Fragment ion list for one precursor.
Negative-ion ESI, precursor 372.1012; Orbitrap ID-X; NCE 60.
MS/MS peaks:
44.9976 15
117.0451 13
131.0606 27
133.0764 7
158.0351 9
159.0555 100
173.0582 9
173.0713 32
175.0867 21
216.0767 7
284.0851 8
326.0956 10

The [M+HCOO]- assignment implies a neutral mass of 372.1012 - 44.9982 = 327.1030 Da.
Searched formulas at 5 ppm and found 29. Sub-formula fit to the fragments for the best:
C14H15F2N3O4 -0.2 ppm, 100%
C12H18ClN7S -0.9 ppm, 100%
C17H17N3O2S -3.5 ppm, 100%
C15H11F2N7 -4.3 ppm, 100%
Candidates C17H17N3O2S and C15H11F2N7 share identical fragment coverage; final call C17H17N3O2S (-3.5 ppm, RDBE 11).
The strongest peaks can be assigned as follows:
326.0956 C17H16N3O2S-, loss of formic acid from the adduct (CH2O2)
284.0851 C15H14N3OS-, loss of C3H4O3
175.0867 C10H11N2O-, loss of C8H7NO3S
173.0713 C10H9N2O-, loss of C8H9NO3S
159.0555 C9H7N2O-, loss of C9H11NO3S
131.0606 C8H7N2-, loss of C10H11NO4S
117.0451 C7H5N2-, loss of C11H13NO4S
Candidate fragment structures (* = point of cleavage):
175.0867 *CC(=N*)c1ccc(NC(C)=O)cc1
173.0713 *CC(=N*)c1ccc(NC(C)=O)cc1
159.0555 *N=C(*)c1ccc(NC(C)=O)cc1
The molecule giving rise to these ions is CC(=O)Nc1ccc(C2=NN(C(C)=O)C(c3cccs3)C2)cc1 (C17H17N3O2S).
